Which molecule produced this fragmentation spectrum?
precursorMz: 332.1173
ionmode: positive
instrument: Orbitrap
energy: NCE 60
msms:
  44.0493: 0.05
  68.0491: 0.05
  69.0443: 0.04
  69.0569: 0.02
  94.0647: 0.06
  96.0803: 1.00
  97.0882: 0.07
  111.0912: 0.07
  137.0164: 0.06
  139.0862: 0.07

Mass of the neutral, [M+H]+ basis: 332.1173 - 1.0073 = 331.1100 Da
There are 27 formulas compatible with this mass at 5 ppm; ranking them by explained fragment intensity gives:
C15H17N5O2S -0.8 ppm, 100%
C9H16F3N5O5 -1.0 ppm, 100%
C12H15F2N5O4 +2.5 ppm, 100%
Candidates C15H17N5O2S and C9H16F3N5O5 explain the spectrum equally; C15H17N5O2S is correct (-0.8 ppm, RDBE 10).
Taking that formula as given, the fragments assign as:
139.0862 C7H11N2O+, loss of C8H7N3OS
137.0164 C6H5N2S+, loss of C9H13N3O2
111.0912 C6H11N2+, loss of C9H7N3O2S
97.0882 C6H11N+, loss of C9H7N4O2S
96.0803 C6H10N+, loss of C9H8N4O2S
94.0647 C6H8N+, loss of C9H10N4O2S
69.0443 C3H5N2+, loss of C12H13N3O2S
68.0491 C4H6N+, loss of C11H12N4O2S
44.0493 C2H6N+, loss of C13H12N4O2S
Product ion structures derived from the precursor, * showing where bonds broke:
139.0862 *CCCC(*)c1nc(C)no1
97.0882 *CN1CCCCC1*
96.0803 *CN1CCCCC1*
94.0647 *CN1CCCCC1*
Solution: 2-(3-METHYL-1,2,4-OXADIAZOL-5-YL)-1-{[3-(THIOPHEN-2-YL)-1,2,4-OXADIAZOL-5-YL]METHYL}PIPERIDINE (C15H17N5O2S), SMILES Cc1noc(C2CCCCN2Cc2nc(-c3cccs3)no2)n1.
